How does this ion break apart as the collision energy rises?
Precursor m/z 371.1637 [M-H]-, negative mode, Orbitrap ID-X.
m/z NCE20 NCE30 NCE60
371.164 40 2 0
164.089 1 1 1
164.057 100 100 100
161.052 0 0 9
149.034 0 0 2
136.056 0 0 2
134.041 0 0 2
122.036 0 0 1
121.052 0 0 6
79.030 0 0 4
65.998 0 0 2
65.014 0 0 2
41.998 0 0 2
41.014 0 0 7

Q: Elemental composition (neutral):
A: C18H21FN6O2
Q: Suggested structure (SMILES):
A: Cn1ncc2c(=O)[nH]c(NCC(c3ccc(F)cc3)N3CCOCC3)nc21
